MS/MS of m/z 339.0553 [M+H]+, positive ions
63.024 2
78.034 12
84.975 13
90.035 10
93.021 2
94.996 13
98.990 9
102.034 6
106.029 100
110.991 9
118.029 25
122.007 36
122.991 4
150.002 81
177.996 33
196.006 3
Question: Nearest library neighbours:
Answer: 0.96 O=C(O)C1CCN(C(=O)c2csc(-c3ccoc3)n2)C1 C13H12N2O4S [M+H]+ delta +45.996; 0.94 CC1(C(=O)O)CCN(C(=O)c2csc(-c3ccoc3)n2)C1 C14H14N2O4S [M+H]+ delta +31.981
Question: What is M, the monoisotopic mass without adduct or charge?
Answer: 338.0474
Question: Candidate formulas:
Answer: C16H10N4O3S (+2.0 ppm), C14H17Cl2FO4 (-2.3 ppm), C17H11N2O4P (+7.0 ppm), C16H7FN4O4 (+8.6 ppm); 124 CHNOPSFCl formulas within 10 ppm
Question: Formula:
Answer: C16H10N4O3S
Question: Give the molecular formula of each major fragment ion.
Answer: 177.996 C8H4NO2S+, 150.002 C7H4NOS+, 122.007 C6H4NS+
Question: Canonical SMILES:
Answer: c1c(NC(=O)c2csc(-c3ccoc3)n2)cccc1-c1nnco1
Question: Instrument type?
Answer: Bruker timsTOF Pro 2
Question: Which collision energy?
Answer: 60 eV
Question: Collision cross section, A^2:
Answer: 183.3
